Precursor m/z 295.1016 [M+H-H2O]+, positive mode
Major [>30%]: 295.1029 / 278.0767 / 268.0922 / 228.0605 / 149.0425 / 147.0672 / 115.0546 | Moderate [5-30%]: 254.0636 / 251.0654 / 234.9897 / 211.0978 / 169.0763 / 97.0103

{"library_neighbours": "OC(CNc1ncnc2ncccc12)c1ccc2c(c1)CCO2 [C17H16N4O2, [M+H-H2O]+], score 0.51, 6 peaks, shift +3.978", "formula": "C16H16N4OS", "fragments": "278.0767 C16H12N3S+; 254.0636 C13H10N4S+; 149.0425 C9H9S+; 147.0672 C7H7N4+", "groups": "alcohol, pyridine, thiophene, pyrimidine", "smiles": "c12ncccc1c(NCC(O)(c1cccs1)C1CC1)ncn2", "instrument": "Orbitrap ID-X", "collision_energy": "NCE 30"}
